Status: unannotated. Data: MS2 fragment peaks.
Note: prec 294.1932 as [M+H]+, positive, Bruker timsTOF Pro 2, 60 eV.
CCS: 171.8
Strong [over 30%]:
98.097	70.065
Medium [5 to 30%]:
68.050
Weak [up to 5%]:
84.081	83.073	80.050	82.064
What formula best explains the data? C14H23N5O2. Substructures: amide; methoxy; tertiary amine; pyrrolidine. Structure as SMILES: CCN(CC(=O)N1CC(OC)C(c2c[nH]nn2)C1)C1CC1.
